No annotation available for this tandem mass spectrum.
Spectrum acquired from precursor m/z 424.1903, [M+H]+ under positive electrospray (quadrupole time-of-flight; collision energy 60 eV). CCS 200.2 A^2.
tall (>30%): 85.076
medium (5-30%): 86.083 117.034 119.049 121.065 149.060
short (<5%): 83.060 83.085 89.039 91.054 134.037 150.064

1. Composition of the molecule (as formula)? C20H29N3O5S
2. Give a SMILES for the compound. COC(=O)c1ccc(C)c(S(=O)(=O)N2CCN(C(=O)NC3CCCCC3)CC2)c1
3. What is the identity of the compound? methyl 3-{[4-(cyclohexylcarbamoyl)piperazin-1-yl]sulfonyl}-4-methylbenzoate
